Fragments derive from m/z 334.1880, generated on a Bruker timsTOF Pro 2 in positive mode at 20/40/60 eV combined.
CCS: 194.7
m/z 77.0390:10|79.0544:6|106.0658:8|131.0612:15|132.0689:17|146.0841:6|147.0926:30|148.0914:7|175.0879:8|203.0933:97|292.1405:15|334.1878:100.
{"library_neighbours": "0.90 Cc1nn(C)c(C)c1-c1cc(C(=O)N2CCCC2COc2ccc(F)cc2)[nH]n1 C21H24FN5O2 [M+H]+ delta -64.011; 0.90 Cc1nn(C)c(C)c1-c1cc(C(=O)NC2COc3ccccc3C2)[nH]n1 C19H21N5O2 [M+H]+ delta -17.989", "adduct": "[M+H]+", "candidate_formulas": "C11H26F3N5OS (-0.9 ppm), C16H23N5O3 (+1.9 ppm), C10H25F2N5O5 (-5.0 ppm), C11H23F4N5O2 (+5.8 ppm), C14H22F3N5O (+9.2 ppm); 23 CHNOPSFCl formulas within 10 ppm", "formula": "C16H23N5O3", "precursor_ion": "C16H24N5O3+", "smiles": "Cc1nn(C)c(C)c1-c1cc(C(=O)NCCC(=O)OC(C)C)[nH]n1"}
